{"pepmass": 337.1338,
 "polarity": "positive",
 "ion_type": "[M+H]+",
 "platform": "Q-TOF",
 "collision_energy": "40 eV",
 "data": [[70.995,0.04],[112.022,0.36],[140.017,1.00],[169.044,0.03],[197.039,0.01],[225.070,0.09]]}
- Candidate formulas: C15H20N4O3S (+2.7 ppm), C14H25ClN2O3S (-2.7 ppm), C15H23ClF2N2S (+7.9 ppm), C20H20N2OS (-9.3 ppm), C13H25ClF3O2P (+9.7 ppm); 65 CHNOPSFCl formulas within 10 ppm
- Top-ranked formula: C15H20N4O3S
- Formula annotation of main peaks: 225.070 C10H13N2O2S+, 140.017 C6H6NOS+, 112.022 C5H6NS+
- Compound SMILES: CC(C)c1nnc(C2CN(C(=O)c3sc(C)nc3C)CCO2)o1
